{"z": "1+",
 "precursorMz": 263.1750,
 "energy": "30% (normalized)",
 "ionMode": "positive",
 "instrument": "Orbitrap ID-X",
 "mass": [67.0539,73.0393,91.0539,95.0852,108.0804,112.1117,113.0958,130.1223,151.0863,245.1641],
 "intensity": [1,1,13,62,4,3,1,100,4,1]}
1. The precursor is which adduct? [M+H]+
2. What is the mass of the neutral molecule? 262.1681
3. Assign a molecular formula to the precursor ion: C15H23N2O2+
4. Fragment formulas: 151.0863 C8H11N2O+; 130.1223 C7H16NO+; 112.1117 C7H14N+; 108.0804 C7H10N+; 95.0852 C7H11+; 91.0539 C7H7+
5. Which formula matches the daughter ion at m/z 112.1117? C7H14N+
6. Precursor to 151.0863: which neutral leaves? C7H12O
7. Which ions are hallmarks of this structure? 91.0539 = benzyl/tropylium
8. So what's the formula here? C15H22N2O2
9. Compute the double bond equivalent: 6
10. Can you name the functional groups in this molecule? alcohol; urea; benzene ring
11. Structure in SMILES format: O=C(NCc1ccccc1)NC1CCCCC1CO
